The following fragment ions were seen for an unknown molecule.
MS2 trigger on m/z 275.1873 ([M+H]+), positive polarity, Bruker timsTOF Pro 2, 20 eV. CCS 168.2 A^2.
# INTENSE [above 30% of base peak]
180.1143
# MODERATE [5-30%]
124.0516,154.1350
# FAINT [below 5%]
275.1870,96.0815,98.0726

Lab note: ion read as [M+H]+, so M = 275.1873 - 1.0073 = 274.1800 Da.
formula_candidates=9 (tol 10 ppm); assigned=C15H22N4O; error=+2.4 ppm; rdbe=7
Diagnostic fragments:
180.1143 C9H14N3O+, loss of C6H9N
154.1350 C8H16N3+, loss of C7H7NO
124.0516 C5H6N3O+, loss of C10H17N
96.0815 C6H10N+, loss of C9H13N3O
Which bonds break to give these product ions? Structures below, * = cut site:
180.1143 *C(=O)Nc1cc(C)n(C(C)CC)n1
154.1350 *Nc1cc(C)n(C(C)CC)n1
124.0516 *C(=O)Nc1cc(C)n(*)n1
96.0815 *c1[nH]c(C)cc1C
The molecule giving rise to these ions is CCC(C)n1nc(NC(=O)c2[nH]c(C)cc2C)cc1C (C15H22N4O).
